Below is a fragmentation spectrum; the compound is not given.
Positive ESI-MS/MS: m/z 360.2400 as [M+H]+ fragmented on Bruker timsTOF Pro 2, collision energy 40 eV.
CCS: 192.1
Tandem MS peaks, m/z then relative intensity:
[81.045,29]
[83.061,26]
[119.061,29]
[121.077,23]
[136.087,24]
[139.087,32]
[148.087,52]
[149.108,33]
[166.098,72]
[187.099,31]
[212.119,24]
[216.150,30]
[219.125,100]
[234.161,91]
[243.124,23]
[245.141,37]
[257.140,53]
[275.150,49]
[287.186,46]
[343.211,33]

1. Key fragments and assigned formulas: 287.186 C16H23N4O+, 275.150 C14H19N4O2+, 257.140 C14H17N4O+, 245.141 C13H17N4O+, 234.161 C13H20N3O+, 166.098 C8H12N3O+, 149.108 C9H13N2+, 148.087 C8H10N3+
2. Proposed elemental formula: C19H29N5O2
3. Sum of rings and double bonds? 8
4. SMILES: COCCn1cc(C2OCCC2NCc2ccnn2C2CCCC2)cn1
